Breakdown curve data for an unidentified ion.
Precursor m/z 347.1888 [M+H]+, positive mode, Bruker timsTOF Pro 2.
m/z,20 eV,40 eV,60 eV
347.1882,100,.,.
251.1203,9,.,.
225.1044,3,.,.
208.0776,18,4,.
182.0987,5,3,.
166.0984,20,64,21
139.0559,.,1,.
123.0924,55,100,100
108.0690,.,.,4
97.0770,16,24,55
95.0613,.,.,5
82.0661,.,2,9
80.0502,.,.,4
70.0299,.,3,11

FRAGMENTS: 208.0776 C11H11FNO2+; 97.0770 C5H9N2+; 70.0299 C3H4NO+
FORMULA: C18H23FN4O2
SMILES: Cc1nn(C)cc1C(C)NC(=O)N1CCOC(c2ccccc2F)C1
NAME: N-[1-(1,3-dimethyl-1H-pyrazol-4-yl)ethyl]-2-(2-fluorophenyl)morpholine-4-carboxamide
